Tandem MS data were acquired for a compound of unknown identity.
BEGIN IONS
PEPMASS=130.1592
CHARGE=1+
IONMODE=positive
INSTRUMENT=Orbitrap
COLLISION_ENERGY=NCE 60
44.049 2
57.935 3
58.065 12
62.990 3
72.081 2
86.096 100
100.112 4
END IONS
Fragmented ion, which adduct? [M]+
Give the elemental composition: C8H20N+
NPClassifier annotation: Fatty acids; Fatty acyls; Hydrocarbons
Any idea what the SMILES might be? CC[N+](CC)(CC)CC
Name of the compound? Tetraethylammonium
Which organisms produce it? Allium sativum
